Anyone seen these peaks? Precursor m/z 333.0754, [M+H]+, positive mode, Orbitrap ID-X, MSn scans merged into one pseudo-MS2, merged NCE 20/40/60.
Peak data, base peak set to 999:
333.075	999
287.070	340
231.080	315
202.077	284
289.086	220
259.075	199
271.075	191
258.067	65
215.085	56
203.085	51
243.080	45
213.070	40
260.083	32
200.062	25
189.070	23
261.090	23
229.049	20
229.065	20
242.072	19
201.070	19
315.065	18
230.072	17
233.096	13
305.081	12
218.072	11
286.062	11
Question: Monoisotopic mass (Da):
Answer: 332.0685
Question: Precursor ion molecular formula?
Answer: C20H13O5+
Question: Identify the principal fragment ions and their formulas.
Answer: 289.086 C19H13O3+, 287.070 C19H11O3+, 259.075 C18H11O2+
Question: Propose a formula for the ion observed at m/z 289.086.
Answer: C19H13O3+
Question: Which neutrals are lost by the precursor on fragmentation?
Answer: CO2 (carbon dioxide) to 289.086, CH2O2 (formic acid (or H2O + CO)) to 287.070
Question: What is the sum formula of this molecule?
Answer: C20H12O5
Question: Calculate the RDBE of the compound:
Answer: 15
Question: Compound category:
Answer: Benzopyrans / 1-benzopyrans
Question: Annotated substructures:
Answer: lactone, phenol, benzene ring
Question: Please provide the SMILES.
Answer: O=C1OC2(c3ccc(O)cc3Oc3cc(O)ccc32)c2ccccc21
Question: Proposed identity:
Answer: fluorescein
